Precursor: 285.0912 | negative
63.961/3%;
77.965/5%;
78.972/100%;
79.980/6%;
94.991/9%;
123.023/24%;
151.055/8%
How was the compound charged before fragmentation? [M-H]-. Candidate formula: C12H18N2O4S. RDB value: 5. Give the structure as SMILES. CCN(CC)S(=O)(=O)NCc1ccc(C(=O)O)cc1. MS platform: Bruker timsTOF Pro 2. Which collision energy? 60 eV. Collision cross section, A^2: 191.3.
